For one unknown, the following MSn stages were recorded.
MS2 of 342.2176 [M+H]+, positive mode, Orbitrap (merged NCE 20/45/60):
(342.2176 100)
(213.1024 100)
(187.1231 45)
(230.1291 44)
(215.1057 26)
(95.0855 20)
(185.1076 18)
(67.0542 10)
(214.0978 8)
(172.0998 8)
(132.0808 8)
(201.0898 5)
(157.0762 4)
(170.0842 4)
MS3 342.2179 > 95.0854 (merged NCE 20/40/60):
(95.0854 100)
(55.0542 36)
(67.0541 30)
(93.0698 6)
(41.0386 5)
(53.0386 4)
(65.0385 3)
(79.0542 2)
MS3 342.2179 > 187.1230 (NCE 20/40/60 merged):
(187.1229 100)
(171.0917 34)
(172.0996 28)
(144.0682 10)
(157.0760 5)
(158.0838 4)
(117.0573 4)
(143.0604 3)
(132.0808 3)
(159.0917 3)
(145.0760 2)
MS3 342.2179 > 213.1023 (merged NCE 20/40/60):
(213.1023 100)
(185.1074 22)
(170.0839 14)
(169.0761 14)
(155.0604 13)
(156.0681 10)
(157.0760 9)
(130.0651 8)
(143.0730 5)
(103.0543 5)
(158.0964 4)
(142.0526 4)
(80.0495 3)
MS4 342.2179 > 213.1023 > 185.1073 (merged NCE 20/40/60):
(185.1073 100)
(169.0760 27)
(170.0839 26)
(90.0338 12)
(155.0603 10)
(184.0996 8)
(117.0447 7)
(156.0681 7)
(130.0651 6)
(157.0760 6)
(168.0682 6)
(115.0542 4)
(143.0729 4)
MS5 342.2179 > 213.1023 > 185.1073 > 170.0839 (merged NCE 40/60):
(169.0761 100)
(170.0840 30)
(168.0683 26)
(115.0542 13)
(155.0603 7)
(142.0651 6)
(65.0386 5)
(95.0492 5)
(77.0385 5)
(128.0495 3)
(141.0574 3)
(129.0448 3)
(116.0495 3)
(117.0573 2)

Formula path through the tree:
C20H28N3O2+ -(C13H17N3O2)-> C7H11+
C20H28N3O2+ -(C8H13NO2)-> C12H15N2+
C20H28N3O2+ -(C7H15NO)-> C13H13N2O+ -(CO)-> C12H13N2+ -(CH3)-> C11H10N2+
formula	C20H27N3O2
smiles	CCc1nc2ccc(C(=O)NC3CCC(CO)CC3)cc2nc1CC
